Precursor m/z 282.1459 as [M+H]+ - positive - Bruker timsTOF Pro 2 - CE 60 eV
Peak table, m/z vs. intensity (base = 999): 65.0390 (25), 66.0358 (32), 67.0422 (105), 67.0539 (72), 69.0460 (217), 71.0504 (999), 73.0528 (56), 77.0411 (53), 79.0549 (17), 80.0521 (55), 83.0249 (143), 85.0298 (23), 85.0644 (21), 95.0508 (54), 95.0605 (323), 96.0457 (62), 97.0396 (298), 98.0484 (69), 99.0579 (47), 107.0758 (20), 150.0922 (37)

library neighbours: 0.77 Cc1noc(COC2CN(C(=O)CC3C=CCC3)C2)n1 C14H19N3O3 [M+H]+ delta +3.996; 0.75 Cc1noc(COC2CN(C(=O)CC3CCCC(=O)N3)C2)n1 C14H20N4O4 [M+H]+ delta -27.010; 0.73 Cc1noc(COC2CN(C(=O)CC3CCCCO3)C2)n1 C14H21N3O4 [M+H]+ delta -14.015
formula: C13H19N3O4
fragments: 97.0396 C4H5N2O+; 95.0605 C5H7N2+; 83.0249 C3H3N2O+; 71.0504 C4H7O+; 69.0460 C3H5N2+
smiles: o1nc(C)nc1COC1CN(C(=O)CC2CCCO2)C1
